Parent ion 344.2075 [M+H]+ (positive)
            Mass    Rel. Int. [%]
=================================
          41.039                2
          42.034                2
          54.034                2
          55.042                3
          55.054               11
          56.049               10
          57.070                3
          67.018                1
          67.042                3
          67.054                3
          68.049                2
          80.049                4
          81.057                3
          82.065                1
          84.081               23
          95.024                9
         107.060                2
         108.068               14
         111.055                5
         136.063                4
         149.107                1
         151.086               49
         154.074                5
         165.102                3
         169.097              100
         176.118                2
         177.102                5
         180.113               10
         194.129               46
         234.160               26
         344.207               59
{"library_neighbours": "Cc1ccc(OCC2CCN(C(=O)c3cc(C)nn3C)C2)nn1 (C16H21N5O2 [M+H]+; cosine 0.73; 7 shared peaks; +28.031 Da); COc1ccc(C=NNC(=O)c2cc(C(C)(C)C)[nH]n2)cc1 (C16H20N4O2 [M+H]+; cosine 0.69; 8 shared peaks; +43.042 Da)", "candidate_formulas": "C13H26ClN9 (+0.7 ppm), C14H30FNO7 (-1.2 ppm), C18H25N5O2 (-1.8 ppm), C11H30FN7S2 (+4.1 ppm), C12H30ClN5O4 (+4.6 ppm); 15 CHNOPSFCl formulas within 5 ppm", "formula": "C18H25N5O2", "precursor_ion": "C18H26N5O2+", "fragments": "234.160 C13H20N3O+; 194.129 C10H16N3O+; 151.086 C8H11N2O+", "smiles": "Cc1ccc(OCC2CCN(C(=O)c3cc(C(C)(C)C)[nH]n3)C2)nn1", "instrument": "Orbitrap ID-X, MSn scans merged into one pseudo-MS2", "collision_energy": "stepped or merged NCE 20/30/40/60"}
